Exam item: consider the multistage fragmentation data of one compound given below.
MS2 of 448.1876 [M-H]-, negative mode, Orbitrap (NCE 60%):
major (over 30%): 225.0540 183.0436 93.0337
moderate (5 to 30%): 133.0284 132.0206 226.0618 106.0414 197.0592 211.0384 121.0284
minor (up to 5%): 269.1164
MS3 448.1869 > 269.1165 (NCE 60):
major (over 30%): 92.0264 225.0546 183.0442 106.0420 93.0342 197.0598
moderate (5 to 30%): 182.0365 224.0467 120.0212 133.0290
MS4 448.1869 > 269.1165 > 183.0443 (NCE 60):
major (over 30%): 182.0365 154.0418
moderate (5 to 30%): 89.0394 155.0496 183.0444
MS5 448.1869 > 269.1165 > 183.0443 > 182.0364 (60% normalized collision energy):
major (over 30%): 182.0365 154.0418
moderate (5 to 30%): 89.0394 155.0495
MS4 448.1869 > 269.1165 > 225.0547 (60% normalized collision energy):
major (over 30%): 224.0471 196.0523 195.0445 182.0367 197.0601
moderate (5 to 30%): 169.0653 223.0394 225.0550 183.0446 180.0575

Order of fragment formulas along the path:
C25H26N3O5- -(C10H11O3)-> C15H15N3O2- -(C3H8N3)-> C12H7O2- -(H)-> C12H6O2-
C25H26N3O5- -(C10H11O3)-> C15H15N3O2- -(C3H8)-> C12H7N3O2-
Molecular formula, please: C25H27N3O5. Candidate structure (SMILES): CCCOc1ccc(C(O)=C2C(=O)C(=O)N(CCCn3ccnc3)C2c2ccc(C)o2)cc1.
